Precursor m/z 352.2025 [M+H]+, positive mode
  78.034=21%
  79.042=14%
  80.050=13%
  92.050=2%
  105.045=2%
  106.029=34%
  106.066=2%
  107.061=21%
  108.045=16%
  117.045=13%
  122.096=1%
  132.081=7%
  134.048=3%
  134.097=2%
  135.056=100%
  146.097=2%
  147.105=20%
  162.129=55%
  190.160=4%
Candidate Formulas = C12H27FN7O2P (+1.2 ppm), C21H25N3O2 (+1.6 ppm), C13H26F5N3O2 (+2.0 ppm), C17H31ClFNO3 (-6.9 ppm), C14H30N3O5P (+8.3 ppm); 34 CHNOPSFCl formulas within 10 ppm
Formula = C21H25N3O2
Smiles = c1(C(C)(C)C)ccc2c(c1)CCCN2C(=O)CNC(=O)c1cccnc1
Instrument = Bruker timsTOF Pro 2
Collision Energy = 60 eV
Ccs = 207.0
